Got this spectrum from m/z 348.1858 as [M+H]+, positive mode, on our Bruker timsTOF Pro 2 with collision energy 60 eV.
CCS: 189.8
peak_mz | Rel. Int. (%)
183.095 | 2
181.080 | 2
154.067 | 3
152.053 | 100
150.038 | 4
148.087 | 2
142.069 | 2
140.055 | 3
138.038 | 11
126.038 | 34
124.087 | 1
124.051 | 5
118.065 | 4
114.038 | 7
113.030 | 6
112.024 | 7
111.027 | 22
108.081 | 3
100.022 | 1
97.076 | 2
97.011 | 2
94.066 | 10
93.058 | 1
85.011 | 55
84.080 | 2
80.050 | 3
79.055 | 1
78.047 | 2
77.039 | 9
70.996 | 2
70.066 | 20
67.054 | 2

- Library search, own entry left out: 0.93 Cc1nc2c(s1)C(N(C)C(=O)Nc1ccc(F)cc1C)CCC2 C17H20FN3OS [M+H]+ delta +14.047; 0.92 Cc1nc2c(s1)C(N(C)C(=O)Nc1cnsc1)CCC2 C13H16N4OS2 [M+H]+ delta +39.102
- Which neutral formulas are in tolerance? C11H24F3N5O4 (+1.4 ppm), C17H25N5OS (+1.6 ppm), C17H30FNOS2 (+9.3 ppm); 36 CHNOPSFCl formulas within 10 ppm
- Molecular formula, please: C17H25N5OS
- Report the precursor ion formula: C17H26N5OS+
- Structure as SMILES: Cc1nc2c(s1)C(N(C)C(=O)Nc1cn(C)nc1C(C)C)CCC2
